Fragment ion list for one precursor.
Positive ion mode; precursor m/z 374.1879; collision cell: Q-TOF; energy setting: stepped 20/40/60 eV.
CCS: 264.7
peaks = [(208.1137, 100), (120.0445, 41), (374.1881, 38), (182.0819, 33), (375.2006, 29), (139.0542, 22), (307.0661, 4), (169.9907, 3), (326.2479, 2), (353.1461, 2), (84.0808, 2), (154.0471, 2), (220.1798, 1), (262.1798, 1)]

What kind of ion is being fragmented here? [M+H]+. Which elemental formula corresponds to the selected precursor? C20H25FN3O3+. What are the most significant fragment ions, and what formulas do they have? 208.1137 C12H15FNO+; 120.0445 C7H6NO+. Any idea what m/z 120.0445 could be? C7H6NO+. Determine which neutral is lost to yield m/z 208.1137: C8H10N2O2. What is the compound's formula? C20H24FN3O3. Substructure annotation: amide, tertiary amine, benzene ring, pyridine, pyrrolidine, aryl fluoride. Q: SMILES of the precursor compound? CC(=O)NCc1cc(OC2CCN(CCOc3ccc(F)cc3)C2)ccn1. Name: N-{[4-({1-[2-(4-fluorophenoxy)ethyl]pyrrolidin-3-yl}oxy)pyridin-2-yl]methyl}acetamide.
